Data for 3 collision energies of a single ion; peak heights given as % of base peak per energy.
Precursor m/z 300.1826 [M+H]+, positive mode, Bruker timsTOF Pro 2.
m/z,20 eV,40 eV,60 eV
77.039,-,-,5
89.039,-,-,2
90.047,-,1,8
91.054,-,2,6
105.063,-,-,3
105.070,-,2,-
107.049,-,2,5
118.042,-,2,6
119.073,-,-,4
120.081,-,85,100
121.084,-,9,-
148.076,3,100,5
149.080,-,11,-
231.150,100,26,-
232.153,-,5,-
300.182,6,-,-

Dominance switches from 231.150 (C14H19N2O+) to 120.081 (C8H10N+) across the collision energy range.
fragments: 231.150 C14H19N2O+, 148.076 C9H10NO+, 120.081 C8H10N+
formula: C16H21N5O
smiles: CNC(=O)c1ccc(CN2CCCCC2c2nc[nH]n2)cc1
